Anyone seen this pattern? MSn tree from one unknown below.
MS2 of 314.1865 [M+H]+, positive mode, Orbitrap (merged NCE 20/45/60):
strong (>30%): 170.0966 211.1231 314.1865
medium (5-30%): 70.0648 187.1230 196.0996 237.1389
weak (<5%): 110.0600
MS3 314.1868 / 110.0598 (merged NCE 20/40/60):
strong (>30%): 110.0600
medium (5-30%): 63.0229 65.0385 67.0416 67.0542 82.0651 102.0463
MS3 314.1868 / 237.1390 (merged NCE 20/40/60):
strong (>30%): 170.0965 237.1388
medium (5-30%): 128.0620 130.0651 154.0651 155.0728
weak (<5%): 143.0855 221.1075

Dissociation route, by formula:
C18H24N3O2+, minus C12H16N2O gives C6H8NO+
C18H24N3O2+, minus C2H7NO2 gives C16H17N2+
formula	C18H23N3O2
smiles	Cc1cc(C)c2ccnc(N3CC(O)C(CC(N)=O)C3)c2c1C
